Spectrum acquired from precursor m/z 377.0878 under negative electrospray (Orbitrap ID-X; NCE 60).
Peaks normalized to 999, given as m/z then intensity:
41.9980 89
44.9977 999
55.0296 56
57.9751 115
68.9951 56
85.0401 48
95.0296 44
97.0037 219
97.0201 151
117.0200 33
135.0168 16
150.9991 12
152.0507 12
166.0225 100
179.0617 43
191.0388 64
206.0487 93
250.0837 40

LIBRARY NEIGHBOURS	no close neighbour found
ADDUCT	[M+HCOO]-
CANDIDATE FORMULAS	C13H12F4N4O2 (-0.1 ppm), C9H20N2O9S (+1.9 ppm), C16H11F3N4O (+3.3 ppm), C12H25ClO4S2 (+4.0 ppm); 45 CHNOPSFCl formulas within 5 ppm
FORMULA	C13H12F4N4O2
DIAGNOSTIC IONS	41.9980 = cyanate
SMILES	Cn1c(C(F)(F)F)nn(CC(=O)NCc2ccc(F)cc2)c1=O
